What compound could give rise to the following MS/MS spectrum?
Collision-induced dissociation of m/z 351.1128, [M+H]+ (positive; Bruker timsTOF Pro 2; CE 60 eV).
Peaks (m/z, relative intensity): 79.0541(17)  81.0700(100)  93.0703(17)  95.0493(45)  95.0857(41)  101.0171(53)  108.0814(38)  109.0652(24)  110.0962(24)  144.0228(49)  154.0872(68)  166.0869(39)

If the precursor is [M+H]+, then M = 351.1128 - 1.0073 = 350.1055 Da.
Mass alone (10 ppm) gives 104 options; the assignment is C15H18N4O4S, error +1.8 ppm, RDBE 9.
Top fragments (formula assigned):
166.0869 C9H12NO2+, loss of C6H7N3O2S
154.0872 C8H12NO2+, loss of C7H7N3O2S
144.0228 C4H6N3OS+, loss of C11H13NO3
109.0652 C7H9O+, loss of C8H10N4O3S
108.0814 C7H10N+, loss of C8H9N3O4S
101.0171 C3H5N2S+, loss of C12H14N2O4
95.0857 C7H11+, loss of C8H8N4O4S
95.0493 C6H7O+, loss of C9H12N4O3S
81.0700 C6H9+, loss of C9H10N4O4S
Give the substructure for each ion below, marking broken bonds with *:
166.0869 *CN1C(=O)C2CCCCC2C1=O
154.0872 *N1C(=O)C2CCCCC2C1=O
144.0228 *Nc1ncc(C(N)=O)s1
101.0171 *Nc1ncc(*)s1
Answer: 2-[3-(1,3-dioxo-octahydro-1H-isoindol-2-yl)propanamido]-1,3-thiazole-5-carboxamide; C15H18N4O4S; NC(=O)c1cnc(NC(=O)CCN2C(=O)C3CCCCC3C2=O)s1
